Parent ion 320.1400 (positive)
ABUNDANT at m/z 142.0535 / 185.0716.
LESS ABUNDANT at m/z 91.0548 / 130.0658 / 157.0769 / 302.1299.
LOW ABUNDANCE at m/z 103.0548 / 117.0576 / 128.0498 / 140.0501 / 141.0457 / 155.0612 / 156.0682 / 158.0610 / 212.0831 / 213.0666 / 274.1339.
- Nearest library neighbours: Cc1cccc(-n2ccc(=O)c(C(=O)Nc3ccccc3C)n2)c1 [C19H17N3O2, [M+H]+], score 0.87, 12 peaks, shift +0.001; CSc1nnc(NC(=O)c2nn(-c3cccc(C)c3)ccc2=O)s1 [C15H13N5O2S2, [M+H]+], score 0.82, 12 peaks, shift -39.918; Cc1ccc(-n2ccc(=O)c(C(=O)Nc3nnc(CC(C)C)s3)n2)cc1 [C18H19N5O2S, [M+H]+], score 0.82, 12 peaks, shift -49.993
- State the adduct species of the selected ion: [M+H]+
- Top-ranked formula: C19H17N3O2
- Assign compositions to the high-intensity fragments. 302.1299 C19H16N3O+, 213.0666 C12H9N2O2+, 185.0716 C11H9N2O+, 157.0769 C10H9N2+, 142.0535 C9H6N2+, 91.0548 C7H7+
- Which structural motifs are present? amide, benzene ring
- Predicted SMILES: Cc1ccc(-n2ccc(=O)c(C(=O)Nc3cccc(C)c3)n2)cc1
- Identified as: N-(3-methylphenyl)-1-(4-methylphenyl)-4-oxo-1,4-dihydropyridazine-3-carboxamide
- Which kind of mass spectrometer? Bruker timsTOF Pro 2
- Collision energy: 40 eV
- CCS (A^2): 180.8
